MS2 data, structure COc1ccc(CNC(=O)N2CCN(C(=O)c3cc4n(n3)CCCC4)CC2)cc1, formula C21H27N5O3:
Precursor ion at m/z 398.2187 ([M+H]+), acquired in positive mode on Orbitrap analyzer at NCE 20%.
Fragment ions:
• 121.065(100) "C8H9O+"
• 235.156(11) "C12H19N4O+"
• 398.219(6) "C21H28N5O3+"
• 355.213(6)
• 269.129(6)
• 151.076(2)
